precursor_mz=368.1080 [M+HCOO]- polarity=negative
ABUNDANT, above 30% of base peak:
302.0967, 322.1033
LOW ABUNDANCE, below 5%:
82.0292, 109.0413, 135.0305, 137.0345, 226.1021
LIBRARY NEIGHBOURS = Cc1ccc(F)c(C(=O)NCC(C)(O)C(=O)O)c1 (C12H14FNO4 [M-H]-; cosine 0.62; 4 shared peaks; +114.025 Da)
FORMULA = C15H18FN3O2S
FRAGMENTS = 322.1033 C15H17FN3O2S-, 302.0967 C15H16N3O2S-
NEUTRAL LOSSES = CH2O2 (formic acid from the adduct) to 322.1033
SMILES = O=C(Cc1ccon1)NCC1CC(F)CN1Cc1cccs1
INSTRUMENT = Bruker timsTOF Pro 2
COLLISION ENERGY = stepped 20/40/60 eV
CCS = 184.6
